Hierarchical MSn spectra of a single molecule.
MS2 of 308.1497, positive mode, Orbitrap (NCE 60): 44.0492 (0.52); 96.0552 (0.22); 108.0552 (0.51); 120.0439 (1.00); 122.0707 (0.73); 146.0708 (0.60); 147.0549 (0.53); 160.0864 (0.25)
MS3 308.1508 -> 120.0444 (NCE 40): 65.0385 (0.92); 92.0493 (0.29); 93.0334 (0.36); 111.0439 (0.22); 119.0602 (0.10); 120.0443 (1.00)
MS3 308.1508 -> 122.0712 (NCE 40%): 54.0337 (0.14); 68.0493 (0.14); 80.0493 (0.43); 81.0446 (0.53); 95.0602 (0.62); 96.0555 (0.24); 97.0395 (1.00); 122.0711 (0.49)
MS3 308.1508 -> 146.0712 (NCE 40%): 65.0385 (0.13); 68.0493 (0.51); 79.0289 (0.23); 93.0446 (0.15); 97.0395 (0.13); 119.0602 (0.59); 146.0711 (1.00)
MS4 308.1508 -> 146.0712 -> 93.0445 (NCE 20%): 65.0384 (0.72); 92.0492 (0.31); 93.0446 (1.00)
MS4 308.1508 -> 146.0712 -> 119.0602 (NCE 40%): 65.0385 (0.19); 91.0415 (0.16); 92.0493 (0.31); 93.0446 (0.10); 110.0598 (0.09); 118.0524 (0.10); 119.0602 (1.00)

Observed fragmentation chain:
C17H18N5O+ -(C10H12N4)-> C7H6NO+
C17H18N5O+ -(C11H10N2O)-> C6H8N3+
C17H18N5O+ -(C9H10N2O)-> C8H8N3+ -(C3H3N)-> C5H5N2+
C17H18N5O+ -(C9H10N2O)-> C8H8N3+ -(CHN)-> C7H7N2+
{"adduct": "[M+H]+", "formula": "C17H17N5O", "smiles": "c12ccccc1nc(N1CC3CN(c4ncccn4)CC3C1)o2"}
